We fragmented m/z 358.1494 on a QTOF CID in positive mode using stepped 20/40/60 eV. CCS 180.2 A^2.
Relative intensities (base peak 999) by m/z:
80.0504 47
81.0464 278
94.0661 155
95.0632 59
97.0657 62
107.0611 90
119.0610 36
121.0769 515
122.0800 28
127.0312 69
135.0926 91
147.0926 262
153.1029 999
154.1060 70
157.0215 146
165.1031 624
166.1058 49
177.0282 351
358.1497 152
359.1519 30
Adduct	[M+H]+
Fragments	177.0282 C6H4F3N2O+, 97.0657 C6H9O+
Formula	C15H18F3N5O2
Rdbe	8
Groups	amide; pyrazole; trifluoromethyl
Smiles	O=C(NCC1CCCOC1c1cn[nH]c1)c1ccnn1CC(F)(F)F
